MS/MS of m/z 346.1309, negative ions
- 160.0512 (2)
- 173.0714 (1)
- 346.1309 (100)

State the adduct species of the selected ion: [M-H]-
Predicted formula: C19H17N5O2
Groups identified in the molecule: amide; benzene ring; indole; pyrazole; pyrimidine
Structure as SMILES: O=C(Cc1c[nH]c2ccccc12)N1CCc2nc3cc[nH]n3c(=O)c2C1
Which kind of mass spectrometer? Orbitrap ID-X
CE: NCE 20%
